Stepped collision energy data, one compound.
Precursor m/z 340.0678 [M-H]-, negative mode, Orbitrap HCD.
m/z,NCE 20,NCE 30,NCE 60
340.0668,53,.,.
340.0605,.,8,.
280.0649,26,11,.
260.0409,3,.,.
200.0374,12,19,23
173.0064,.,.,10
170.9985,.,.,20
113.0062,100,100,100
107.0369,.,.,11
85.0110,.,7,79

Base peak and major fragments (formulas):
200.0374 C8H10NO3S-, 170.9985 C6H5NO3S-, 113.0062 C5H5OS-, 85.0110 C4H5S-
Which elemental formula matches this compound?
C15H19NO4S2
Translate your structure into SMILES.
C(SCCNS(=O)(=O)c1ccc(OCC)cc1)c1ccco1
